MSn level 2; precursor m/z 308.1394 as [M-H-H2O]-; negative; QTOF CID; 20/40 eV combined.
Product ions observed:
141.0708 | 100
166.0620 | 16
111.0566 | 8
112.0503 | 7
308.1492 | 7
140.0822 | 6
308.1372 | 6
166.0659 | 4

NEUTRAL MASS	327.1583
PRECURSOR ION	C18H18N3O2-
FRAGMENTS	166.0659 C12H8N-, 166.0620 C7H8N3O2-, 141.0708 C11H9-, 140.0822 C6H10N3O-, 112.0503 C4H6N3O-, 111.0566 C5H7N2O-
FORMULA	C18H21N3O3
RDBE	10
GROUPS	amide; benzene ring
SMILES	CCN(CC(N)=O)C(=O)CNC(=O)Cc1cccc2ccccc12
